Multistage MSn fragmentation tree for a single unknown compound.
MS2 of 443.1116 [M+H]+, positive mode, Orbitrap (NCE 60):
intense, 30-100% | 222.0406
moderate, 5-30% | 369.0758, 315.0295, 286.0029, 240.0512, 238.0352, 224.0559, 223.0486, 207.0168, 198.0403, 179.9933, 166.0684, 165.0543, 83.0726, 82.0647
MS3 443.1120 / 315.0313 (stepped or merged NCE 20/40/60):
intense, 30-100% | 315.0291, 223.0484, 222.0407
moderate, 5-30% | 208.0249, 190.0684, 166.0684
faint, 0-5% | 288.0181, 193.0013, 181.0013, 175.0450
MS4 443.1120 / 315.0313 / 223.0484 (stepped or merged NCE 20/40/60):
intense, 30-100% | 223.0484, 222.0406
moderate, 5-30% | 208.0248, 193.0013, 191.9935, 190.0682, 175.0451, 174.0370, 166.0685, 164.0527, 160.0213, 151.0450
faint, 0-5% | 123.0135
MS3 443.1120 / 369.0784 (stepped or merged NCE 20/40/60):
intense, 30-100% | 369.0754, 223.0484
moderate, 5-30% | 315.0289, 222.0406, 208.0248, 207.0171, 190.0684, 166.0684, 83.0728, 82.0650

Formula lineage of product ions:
C19H27N2O4S3+, minus C3H6O2 gives C16H21N2O2S3+
Which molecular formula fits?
C19H26N2O4S3
Proper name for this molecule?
ETHYL 1-{[4-(4-TERT-BUTYL-1,3-THIAZOL-2-YL)THIOPHEN-2-YL]SULFONYL}PIPERIDINE-4-CARBOXYLATE
Best-matching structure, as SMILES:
CCOC(=O)C1CCN(S(=O)(=O)c2cc(-c3nc(C(C)(C)C)cs3)cs2)CC1
